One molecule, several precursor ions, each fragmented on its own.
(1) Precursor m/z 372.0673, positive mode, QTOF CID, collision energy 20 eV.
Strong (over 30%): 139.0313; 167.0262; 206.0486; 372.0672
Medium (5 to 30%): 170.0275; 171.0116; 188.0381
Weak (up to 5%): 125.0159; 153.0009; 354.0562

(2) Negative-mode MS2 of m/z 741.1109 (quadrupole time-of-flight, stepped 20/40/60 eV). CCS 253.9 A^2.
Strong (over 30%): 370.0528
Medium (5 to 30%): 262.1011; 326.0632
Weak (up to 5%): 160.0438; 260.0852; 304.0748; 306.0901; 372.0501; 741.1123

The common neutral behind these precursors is 371.0600 from 372.0673 as [M+H]+, 371.0591 from 741.1109 as [2M-H]-.
{"formula": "C16H18ClNO5S", "fragments": "from the [2M-H]- precursor, 370.0528 C16H17ClNO5S-, 326.0632 C15H17ClNO3S-, 306.0901 C16H17ClNO3-, 304.0748 C16H15ClNO3-, 262.1011 C15H17ClNO-", "smiles": "O=C(O)C1CCS(=O)(=O)C12CN(C(=O)CCc1ccccc1Cl)C2", "name": "2-[3-(2-chlorophenyl)propanoyl]-5,5-dioxo-5lambda6-thia-2-azaspiro[3.4]octane-8-carboxylic acid"}
